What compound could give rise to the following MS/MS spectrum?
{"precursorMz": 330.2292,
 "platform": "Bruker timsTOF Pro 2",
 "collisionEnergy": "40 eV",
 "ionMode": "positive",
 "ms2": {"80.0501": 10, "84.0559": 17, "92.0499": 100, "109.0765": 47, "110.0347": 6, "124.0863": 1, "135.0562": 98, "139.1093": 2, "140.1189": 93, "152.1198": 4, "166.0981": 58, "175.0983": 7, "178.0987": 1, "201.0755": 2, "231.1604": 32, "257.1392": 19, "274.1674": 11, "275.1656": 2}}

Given [M+H]+, one obtains M = 330.2292 - 1.0073 = 329.2219 Da.
10 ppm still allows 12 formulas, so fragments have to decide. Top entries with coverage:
C18H27N5O +1.1 ppm, 95%
C15H28FN5O2 -2.4 ppm, 66%
C16H32N3O2P -3.9 ppm, 66%
C17H32ClN3O -4.5 ppm, 53%
C15H31N5OS -9.1 ppm, 66%
Formula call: C18H27N5O | +1.1 ppm | RDBE 8
Which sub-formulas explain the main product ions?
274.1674 C14H20N5O+, loss of butene (C4H8)
257.1392 C14H17N4O+, loss of C4H11N
231.1604 C13H19N4+, loss of C5H9NO
166.0981 C8H12N3O+, loss of C10H16N2
140.1189 C7H14N3+, loss of C11H14N2O
135.0562 C7H7N2O+, loss of C11H21N3
109.0765 C6H9N2+, loss of C12H19N3O
92.0499 C6H6N+, loss of C12H22N4O
80.0501 C5H6N+, loss of C13H22N4O
For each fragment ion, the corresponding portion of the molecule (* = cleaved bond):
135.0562 *C(=O)NCc1cccnc1
109.0765 *NCc1cccnc1
92.0499 *Cc1cccnc1
80.0501 *c1cccnc1
The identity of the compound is n1cccc(CNC(=O)Nc2cc(C(C)(C)C)nn2C(C)(C)C)c1, formula C18H27N5O.
